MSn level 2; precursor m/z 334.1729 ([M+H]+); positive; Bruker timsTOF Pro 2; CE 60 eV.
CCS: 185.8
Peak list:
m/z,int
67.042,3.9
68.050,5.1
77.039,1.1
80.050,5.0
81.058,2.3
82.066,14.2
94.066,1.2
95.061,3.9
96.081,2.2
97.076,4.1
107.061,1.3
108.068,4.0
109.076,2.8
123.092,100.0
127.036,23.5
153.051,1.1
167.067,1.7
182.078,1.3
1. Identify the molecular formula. C18H21F2N3O
2. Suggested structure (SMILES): Cc1n[nH]c(C)c1C(C)C(=O)N1CCC(c2c(F)cccc2F)C1
